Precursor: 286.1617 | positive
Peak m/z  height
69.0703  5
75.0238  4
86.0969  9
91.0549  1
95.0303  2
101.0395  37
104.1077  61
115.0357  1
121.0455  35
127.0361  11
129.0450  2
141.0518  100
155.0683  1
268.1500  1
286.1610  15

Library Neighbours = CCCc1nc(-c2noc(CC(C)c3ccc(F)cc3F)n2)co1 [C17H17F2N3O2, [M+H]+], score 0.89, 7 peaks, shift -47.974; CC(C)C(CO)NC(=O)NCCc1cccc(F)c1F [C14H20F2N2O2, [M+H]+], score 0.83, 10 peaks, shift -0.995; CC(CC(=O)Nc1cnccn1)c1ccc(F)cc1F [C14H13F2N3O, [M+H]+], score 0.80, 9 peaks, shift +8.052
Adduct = [M+H]+
Formula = C15H21F2NO2
Fragments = 141.0518 C8H7F2+; 127.0361 C7H5F2+; 104.1077 C5H14NO+; 86.0969 C5H12N+; 69.0703 C5H9+
Smiles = CC(CC(=O)NC(CO)C(C)C)c1ccc(F)cc1F
Name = 3-(2,4-difluorophenyl)-N-[(2S)-1-hydroxy-3-methylbutan-2-yl]butanamide
Instrument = Bruker timsTOF Pro 2
Collision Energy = stepped 20/40/60 eV
Ccs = 160.4
